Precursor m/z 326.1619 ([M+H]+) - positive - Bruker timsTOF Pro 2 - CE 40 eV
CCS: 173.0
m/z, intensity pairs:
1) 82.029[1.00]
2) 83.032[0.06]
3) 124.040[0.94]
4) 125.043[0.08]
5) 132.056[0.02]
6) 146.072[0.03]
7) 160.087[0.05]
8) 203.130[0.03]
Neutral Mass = 325.1539
Formula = C17H19N5O2
Rdbe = 11
Smiles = Cc1noc(C)c1C(=O)N1CCCN(c2ncccc2C#N)CC1
